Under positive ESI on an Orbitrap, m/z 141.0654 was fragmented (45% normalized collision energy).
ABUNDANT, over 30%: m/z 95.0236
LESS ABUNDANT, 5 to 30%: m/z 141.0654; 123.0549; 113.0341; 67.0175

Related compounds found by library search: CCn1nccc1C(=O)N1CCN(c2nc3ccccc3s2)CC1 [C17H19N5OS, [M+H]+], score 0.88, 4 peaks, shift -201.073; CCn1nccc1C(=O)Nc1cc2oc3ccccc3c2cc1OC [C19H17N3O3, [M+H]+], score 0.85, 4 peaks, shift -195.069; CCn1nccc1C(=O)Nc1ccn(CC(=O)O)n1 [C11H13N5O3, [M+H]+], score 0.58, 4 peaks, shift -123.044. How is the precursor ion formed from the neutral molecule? [M+H]+. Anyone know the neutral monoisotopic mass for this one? 140.0586. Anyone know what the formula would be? C6H8N2O2. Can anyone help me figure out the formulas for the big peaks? 123.0549 C6H7N2O+, 113.0341 C4H5N2O2+, 95.0236 C4H3N2O+. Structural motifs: carboxylic acid, pyrazole. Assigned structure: CCn1ccc(C(=O)O)n1. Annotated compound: 1-Ethyl-1H-pyrazole-3-carboxylic acid.
